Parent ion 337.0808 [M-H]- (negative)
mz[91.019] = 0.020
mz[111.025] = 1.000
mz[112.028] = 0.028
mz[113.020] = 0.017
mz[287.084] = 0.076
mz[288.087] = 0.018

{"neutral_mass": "338.0878", "formula": "C16H13F3N2O3", "fragments": "287.084 C15H12FN2O3-, 111.025 C6H4FO-", "smiles": "O=C(Nc1cnc2c(c1)COCC2)c1c(F)cccc1OC(F)F", "instrument": "Bruker timsTOF Pro 2", "collision_energy": "40 eV", "ccs": "186.2"}
